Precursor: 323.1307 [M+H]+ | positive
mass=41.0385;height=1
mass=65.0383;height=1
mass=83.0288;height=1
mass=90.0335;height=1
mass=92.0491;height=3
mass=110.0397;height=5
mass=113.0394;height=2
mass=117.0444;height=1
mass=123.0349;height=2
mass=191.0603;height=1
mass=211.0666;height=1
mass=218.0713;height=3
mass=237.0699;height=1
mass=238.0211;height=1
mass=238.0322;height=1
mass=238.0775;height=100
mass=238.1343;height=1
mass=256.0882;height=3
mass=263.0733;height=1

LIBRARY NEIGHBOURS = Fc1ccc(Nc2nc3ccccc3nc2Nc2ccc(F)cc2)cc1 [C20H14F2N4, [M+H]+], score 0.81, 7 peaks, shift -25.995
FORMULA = C18H15FN4O
FRAGMENTS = 238.0775 C14H9FN3+, 110.0397 C6H5FN+, 92.0491 C6H6N+
SMILES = C1CC1NC(=O)c1nc(Nc2ccc(F)cc2)c2ccccc2n1
INSTRUMENT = Orbitrap ID-X
COLLISION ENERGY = 60% (normalized)
